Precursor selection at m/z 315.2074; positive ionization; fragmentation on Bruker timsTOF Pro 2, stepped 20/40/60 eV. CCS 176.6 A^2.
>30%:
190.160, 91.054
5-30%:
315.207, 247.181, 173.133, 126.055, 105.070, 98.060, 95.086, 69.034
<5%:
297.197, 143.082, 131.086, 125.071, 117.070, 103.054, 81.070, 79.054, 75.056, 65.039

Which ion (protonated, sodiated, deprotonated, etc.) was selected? [M+H]+. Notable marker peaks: 91.054 = benzyl/tropylium. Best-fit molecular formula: C19H26N2O2. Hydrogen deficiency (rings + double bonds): 8. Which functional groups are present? amide, benzene ring. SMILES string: O=C(CNC(=O)C1CC1)NC1CCCCC1Cc1ccccc1.
